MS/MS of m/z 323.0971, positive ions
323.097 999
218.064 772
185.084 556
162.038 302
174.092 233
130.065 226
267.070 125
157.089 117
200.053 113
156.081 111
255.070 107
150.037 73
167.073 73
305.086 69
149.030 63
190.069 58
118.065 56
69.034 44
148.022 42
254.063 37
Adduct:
[M+H]+
Which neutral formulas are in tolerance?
C17H14N4OS (+3.1 ppm), C8H21Cl2FN6S (-3.5 ppm), C15H24Cl2OS (-8.3 ppm), C18H15N2O2P (+8.4 ppm); 73 CHNOPSFCl formulas within 10 ppm
Best-fit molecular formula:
C17H14N4OS
Hydrogen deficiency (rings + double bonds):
13
What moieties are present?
lactam, benzene ring, thiazole
Assigned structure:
O=C1CCCN1c1ccc(-c2csc(-c3cnccn3)n2)cc1
Exam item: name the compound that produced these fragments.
1-{4-[2-(pyrazin-2-yl)-1,3-thiazol-4-yl]phenyl}pyrrolidin-2-one
Instrument:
Bruker timsTOF Pro 2
CE:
40 eV
